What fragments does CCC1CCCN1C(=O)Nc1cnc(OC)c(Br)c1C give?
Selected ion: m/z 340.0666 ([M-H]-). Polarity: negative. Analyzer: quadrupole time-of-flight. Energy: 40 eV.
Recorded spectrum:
m/z:78.9195 intensity:46
m/z:199.9597 intensity:11
m/z:225.9387 intensity:8
m/z:226.9462 intensity:100
m/z:281.0301 intensity:12
m/z:324.0387 intensity:7
m/z:325.0428 intensity:12
